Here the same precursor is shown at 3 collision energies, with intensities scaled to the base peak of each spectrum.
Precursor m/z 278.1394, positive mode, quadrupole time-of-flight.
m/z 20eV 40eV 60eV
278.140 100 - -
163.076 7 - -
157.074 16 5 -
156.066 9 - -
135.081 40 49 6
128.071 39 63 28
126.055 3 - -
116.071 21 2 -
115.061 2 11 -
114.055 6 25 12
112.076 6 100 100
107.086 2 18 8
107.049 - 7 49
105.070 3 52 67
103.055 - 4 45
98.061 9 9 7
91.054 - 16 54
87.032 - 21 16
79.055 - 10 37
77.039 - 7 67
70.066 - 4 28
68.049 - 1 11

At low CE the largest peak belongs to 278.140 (C15H20NO4+); by high CE, 112.076 (C6H10NO+) is largest.
Q: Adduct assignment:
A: [M+H]+
Q: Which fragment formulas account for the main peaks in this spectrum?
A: 157.074 C7H11NO3+, 135.081 C9H11O+, 128.071 C6H10NO2+, 116.071 C5H10NO2+, 114.055 C5H8NO2+, 112.076 C6H10NO+, 107.086 C8H11+, 107.049 C7H7O+
Q: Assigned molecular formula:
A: C15H19NO4
Q: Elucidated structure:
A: Cc1ccc(OCC(=O)N2CCC(C(=O)O)C2)cc1C
